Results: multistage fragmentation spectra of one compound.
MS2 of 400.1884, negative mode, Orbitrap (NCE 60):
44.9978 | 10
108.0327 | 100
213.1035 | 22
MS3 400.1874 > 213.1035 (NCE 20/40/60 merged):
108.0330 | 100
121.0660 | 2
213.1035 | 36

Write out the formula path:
C21H26N3O5- -(C8H13NO4)-> C13H13N2O-
Question: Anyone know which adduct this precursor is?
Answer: [M+HCOO]-
Question: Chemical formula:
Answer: C20H25N3O3
Question: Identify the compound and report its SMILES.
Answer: Cc1cccc(Oc2ccc(NC(=O)NC3(C)CCOCC3)cn2)c1C
